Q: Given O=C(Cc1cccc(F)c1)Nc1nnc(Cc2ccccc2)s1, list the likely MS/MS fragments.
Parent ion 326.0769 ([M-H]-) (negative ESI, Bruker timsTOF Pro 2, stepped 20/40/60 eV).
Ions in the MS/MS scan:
mass/charge, Rel. Int., annotation
109.0455, 25, C7H6F-
135.0252, 26, C8H4FO-
177.0467, 39, 
190.0440, 50, C9H8N3S-
326.0774, 100, C17H13FN3OS-
